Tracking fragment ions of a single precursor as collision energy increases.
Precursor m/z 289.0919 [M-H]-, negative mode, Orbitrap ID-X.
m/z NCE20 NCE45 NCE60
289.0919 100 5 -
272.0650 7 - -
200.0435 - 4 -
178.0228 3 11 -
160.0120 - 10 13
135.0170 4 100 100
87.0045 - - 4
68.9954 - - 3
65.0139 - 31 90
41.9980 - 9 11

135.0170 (C4H2F3N2-) becomes the base peak at high energy, while 289.0919 (C11H12F3N4O2-) holds that role at low energy.
1. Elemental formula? C11H13F3N4O2
2. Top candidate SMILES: FC(F)(F)c1cc(C(=O)N2CCCC(C(N)=O)C2)n[nH]1
3. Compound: 1-[3-(trifluoromethyl)-1H-pyrazole-5-carbonyl]piperidine-3-carboxamide
